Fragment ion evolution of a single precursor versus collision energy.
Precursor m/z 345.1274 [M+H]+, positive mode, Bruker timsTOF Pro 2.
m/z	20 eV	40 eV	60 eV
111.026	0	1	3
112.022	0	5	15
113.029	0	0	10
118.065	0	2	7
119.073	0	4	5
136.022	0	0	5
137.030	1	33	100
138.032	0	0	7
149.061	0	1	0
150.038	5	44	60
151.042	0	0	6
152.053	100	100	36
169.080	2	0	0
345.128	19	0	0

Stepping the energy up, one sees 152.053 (C8H10NS+) lose its lead to 137.030 (C7H7NS+).
What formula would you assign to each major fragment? 152.053 C8H10NS+, 150.038 C8H8NS+, 137.030 C7H7NS+, 113.029 C5H7NS+, 112.022 C5H6NS+
What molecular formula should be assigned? C18H20N2O3S
Molecular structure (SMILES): Cc1csc(C(NC(=O)CCc2ccc(C(=O)O)cc2)C2CC2)n1
